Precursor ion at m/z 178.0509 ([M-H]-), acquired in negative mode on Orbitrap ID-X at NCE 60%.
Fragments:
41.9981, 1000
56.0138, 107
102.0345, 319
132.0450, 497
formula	C9H9NO3
neutral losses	CH2O2 (formic acid (or H2O + CO)) to 132.0450
diagnostic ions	41.9981 = cyanate
class	Benzene and substituted derivatives / Benzoic acids and derivatives
smiles	O=C(O)CNC(=O)c1ccccc1
name	Hippuric acid
reported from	Homo sapiens
